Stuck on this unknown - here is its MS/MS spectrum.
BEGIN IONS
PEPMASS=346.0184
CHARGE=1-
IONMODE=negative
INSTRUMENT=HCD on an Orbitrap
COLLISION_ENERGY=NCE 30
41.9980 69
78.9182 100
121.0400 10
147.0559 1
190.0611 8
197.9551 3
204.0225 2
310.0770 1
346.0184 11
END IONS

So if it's [M-H]-, the molecule itself is 346.0184 + 1.0073 = 347.0257 Da.
The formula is C15H14BrN3O2 (-3.6 ppm, RDBE 10).
Main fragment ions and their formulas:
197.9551 C7H5BrNO-, loss of C8H8N2O
190.0611 C9H8N3O2-, loss of C6H5Br
121.0400 C6H5N2O-, loss of C9H8BrNO
78.9182 Br-, loss of C15H13N3O2; bromide
41.9980 CNO-, loss of C14H13BrN2O; cyanate
Portions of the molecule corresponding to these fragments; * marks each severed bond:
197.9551 *NC(=O)c1ccccc1Br
190.0611 *C(=O)NCCNC(=O)c1ccncc1
121.0400 *NC(=O)c1ccncc1
Conclusion: N-{2-[(2-bromobenzoyl)amino]ethyl}isonicotinamide, C15H14BrN3O2, c1(C(=O)NCCNC(=O)c2ccccc2Br)ccncc1.
